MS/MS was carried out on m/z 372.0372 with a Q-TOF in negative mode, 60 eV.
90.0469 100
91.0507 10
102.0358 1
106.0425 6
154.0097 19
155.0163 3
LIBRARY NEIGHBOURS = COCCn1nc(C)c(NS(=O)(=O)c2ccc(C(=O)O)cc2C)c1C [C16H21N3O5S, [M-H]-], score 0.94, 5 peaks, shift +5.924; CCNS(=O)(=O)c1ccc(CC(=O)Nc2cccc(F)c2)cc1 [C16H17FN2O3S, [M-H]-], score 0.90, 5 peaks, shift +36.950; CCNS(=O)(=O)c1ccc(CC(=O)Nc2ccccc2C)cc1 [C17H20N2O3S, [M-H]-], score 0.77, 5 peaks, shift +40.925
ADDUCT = [M-H]-
FORMULA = C18H15NO4S2
PRECURSOR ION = C18H14NO4S2-
SMILES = Cc1ccc(S(=O)(=O)Cc2csc(-c3cccc(C(=O)O)c3)n2)cc1
